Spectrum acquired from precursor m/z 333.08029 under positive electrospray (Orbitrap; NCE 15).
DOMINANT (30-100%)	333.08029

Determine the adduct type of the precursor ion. [M+H]+. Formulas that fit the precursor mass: C18H12N4OS (-0.5 ppm), C18H18ClO2P (-0.8 ppm), C8H21N4O4PS2 (-3.5 ppm), C7H15ClF2N8OS (-4.8 ppm); 43 CHNOPSFCl formulas within 5 ppm. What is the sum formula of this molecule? C18H12N4OS. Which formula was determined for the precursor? C18H13N4OS+.
